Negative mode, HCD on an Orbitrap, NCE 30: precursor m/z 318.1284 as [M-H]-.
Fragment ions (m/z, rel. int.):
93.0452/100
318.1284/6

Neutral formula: C16H21N3O2S. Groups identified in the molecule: sulfonamide; benzene ring; imidazole. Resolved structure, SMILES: CC(C)(C)c1ccc(S(=O)(=O)N2CCc3nc[nH]c3C2)cc1.
